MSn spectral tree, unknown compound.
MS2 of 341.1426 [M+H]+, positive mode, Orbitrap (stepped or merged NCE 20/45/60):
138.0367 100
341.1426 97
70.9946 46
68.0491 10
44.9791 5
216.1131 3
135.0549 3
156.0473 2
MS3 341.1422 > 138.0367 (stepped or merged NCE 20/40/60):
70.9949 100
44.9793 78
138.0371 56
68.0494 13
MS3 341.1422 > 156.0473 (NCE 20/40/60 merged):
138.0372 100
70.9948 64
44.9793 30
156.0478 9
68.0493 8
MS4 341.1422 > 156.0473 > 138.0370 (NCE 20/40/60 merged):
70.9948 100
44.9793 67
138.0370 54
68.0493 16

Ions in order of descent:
C18H21N4OS+ -(C11H13N3O)-> C7H8NS+
Question: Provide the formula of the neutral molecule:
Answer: C18H20N4OS
Question: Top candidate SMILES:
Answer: c1ccc2oc(N3CCN(Cc4csc(C5CC5)n4)CC3)nc2c1
